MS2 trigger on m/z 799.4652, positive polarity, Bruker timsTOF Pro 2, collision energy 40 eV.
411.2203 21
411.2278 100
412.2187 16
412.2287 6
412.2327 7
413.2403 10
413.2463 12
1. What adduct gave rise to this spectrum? [2M+Na]+
2. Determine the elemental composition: C22H32N2O4
3. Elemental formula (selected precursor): C44H64N4NaO8+
4. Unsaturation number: 8
